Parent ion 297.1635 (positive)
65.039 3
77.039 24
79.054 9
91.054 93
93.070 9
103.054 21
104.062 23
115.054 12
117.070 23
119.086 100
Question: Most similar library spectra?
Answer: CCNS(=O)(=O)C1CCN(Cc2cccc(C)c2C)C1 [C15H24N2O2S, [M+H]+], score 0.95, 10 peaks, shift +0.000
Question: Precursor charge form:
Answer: [M+H]+
Question: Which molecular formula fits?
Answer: C15H24N2O2S
Question: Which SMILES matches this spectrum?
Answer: c1cc(C)c(C)c(CN2CCC(NS(C)(=O)=O)CC2)c1
Question: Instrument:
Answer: Bruker timsTOF Pro 2
Question: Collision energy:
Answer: 60 eV
Question: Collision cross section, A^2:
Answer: 167.9
